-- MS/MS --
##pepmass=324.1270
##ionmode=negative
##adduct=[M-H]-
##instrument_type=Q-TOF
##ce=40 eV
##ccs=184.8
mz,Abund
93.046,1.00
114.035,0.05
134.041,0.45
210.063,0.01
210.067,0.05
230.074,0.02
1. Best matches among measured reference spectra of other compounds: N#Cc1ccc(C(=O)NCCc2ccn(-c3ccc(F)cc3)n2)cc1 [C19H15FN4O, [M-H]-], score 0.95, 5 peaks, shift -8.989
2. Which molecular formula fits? C17H16FN5O
3. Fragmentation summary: 210.067 C12H8N3O-, 93.046 C5H5N2-
4. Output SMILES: Fc1ccc(-n2ccc(CCNC(=O)c3ccnnc3C)n2)cc1
